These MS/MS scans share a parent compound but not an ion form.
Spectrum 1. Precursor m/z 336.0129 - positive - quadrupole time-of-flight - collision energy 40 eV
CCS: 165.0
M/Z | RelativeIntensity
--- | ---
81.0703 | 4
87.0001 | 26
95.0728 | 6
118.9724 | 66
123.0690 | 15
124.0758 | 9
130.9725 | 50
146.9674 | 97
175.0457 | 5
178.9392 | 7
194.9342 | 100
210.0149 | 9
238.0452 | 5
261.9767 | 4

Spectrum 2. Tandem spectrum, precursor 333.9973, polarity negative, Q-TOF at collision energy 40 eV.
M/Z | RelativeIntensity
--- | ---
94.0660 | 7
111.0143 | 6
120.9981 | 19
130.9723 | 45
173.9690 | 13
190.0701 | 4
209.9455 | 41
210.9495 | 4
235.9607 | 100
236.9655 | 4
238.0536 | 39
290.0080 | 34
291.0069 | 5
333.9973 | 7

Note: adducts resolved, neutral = 335.0056 from 336.0129 as [M+H]+; 335.0046 from 333.9973 as [M-H]-.
{"formula": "C12H14ClNO4S2", "fragments": "from the [M-H]- precursor, 290.0080 C11H13ClNO2S2-; 235.9607 C7H7ClNO2S2-; 209.9455 C5H5ClNO2S2-; 173.9690 C5H4NO2S2-; 130.9723 C5H4ClS-", "smiles": "Cc1cc(S(=O)(=O)N2C3CCC2C(C(=O)O)C3)sc1Cl"}
